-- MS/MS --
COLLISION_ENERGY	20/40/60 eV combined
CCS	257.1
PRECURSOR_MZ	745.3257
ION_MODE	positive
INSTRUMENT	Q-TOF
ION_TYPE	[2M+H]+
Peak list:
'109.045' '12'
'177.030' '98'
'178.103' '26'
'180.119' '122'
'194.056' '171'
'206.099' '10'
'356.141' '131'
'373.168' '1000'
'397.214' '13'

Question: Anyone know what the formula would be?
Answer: C19H21FN4O3
Question: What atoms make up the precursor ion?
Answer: C38H43F2N8O6+
Question: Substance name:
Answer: 5-({2-[(3-fluorophenyl)methyl]pyrrolidine-1-carbonyl}amino)-2-methoxypyridine-3-carboxamide
Question: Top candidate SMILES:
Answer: N(C(=O)N1CCCC1Cc1cccc(F)c1)c1cnc(OC)c(C(N)=O)c1
